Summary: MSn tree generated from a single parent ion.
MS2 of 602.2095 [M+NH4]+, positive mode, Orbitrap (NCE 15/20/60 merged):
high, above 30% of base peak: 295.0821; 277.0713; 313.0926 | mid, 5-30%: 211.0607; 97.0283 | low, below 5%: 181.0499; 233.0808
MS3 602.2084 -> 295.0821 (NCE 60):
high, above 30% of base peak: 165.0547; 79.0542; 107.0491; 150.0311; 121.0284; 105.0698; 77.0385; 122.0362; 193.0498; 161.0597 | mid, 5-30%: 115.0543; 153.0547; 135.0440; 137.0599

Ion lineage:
C26H36NO15+ -(C12H21NO8)-> C14H15O7+
FORMULA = C26H32O15
CLASS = Phenylpropanoids and polyketides > Tannins > Hydrolyzable tannins
SMILES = COc1cc(C(=O)OCC2(O)COC(OC3C(Oc4ccc(O)cc4)OC(CO)C(O)C3O)C2O)cc(OC)c1O
NAME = Seguinoside F
